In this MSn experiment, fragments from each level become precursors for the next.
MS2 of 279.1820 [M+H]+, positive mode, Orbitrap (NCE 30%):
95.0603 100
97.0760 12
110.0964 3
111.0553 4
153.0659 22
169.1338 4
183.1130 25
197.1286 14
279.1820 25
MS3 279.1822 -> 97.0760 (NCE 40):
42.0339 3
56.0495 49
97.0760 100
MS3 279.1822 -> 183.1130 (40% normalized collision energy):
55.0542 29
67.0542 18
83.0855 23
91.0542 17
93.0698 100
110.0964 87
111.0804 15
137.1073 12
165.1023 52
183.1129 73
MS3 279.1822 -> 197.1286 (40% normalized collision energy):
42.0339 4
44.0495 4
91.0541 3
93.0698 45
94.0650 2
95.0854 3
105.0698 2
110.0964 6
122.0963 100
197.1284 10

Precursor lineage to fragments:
C14H23N4O2+ -(C9H14N2O2)-> C5H9N2+
C14H23N4O2+ -(C5H8N2)-> C9H15N2O2+
C14H23N4O2+ -(C4H6N2)-> C10H17N2O2+
{"formula": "C14H22N4O2", "smiles": "c1cn(C)c(COCC(=O)NC23CCCC2NCC3)n1", "name": "2-[(1-methyl-1H-imidazol-2-yl)methoxy]-N-{octahydrocyclopenta[b]pyrrol-3a-yl}acetamide"}
